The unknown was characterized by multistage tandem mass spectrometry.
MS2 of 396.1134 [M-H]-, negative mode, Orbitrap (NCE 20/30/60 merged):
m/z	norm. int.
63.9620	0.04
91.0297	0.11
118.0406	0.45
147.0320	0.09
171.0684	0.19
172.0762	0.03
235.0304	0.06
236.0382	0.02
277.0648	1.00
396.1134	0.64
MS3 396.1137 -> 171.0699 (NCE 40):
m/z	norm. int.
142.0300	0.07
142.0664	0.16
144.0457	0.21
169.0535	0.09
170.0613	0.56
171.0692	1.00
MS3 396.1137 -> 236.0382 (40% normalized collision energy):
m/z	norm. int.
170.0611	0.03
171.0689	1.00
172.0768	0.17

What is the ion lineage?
C19H18N5O3S- -(C8H8N4)-> C11H10NO3S-
Chemical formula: C19H19N5O3S. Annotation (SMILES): CC(NS(=O)(=O)c1cc2c3c(c1)CC(=O)N3CCC2)c1nnc2ccccn12.
